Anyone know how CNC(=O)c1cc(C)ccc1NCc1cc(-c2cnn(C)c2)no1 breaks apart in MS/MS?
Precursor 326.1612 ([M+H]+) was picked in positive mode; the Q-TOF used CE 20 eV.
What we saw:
mz,intensity
239.116,5
240.115,4
267.125,27
295.120,100
326.162,3
